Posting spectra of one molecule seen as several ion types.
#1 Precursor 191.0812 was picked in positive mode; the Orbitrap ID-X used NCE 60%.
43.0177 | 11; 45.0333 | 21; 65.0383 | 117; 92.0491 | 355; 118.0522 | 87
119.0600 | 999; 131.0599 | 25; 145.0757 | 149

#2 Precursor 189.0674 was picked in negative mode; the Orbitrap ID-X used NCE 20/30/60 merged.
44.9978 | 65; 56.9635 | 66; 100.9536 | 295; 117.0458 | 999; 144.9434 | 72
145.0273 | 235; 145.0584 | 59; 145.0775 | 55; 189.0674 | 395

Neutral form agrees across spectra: 190.0739 from 191.0812 as [M+H]+, 190.0747 from 189.0674 as [M-H]-.
formula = C10H10N2O2
fragments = from the [M+H]+ precursor, 145.0757 C9H9N2+, 119.0600 C7H7N2+, 118.0522 C7H6N2+
smiles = CC(C(=O)O)n1cnc2ccccc21
